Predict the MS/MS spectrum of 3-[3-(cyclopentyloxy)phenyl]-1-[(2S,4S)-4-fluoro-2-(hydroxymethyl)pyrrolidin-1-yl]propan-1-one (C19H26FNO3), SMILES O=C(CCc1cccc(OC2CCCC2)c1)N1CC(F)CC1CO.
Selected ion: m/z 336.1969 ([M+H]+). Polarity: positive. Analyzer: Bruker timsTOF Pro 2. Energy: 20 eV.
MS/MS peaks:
pic 268.1353 / 999; pic 120.0824 / 587; pic 336.1976 / 396; pic 102.0719 / 115; pic 149.0602 / 103; pic 121.0654 / 32; pic 250.1245 / 31
CCS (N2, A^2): 175.3
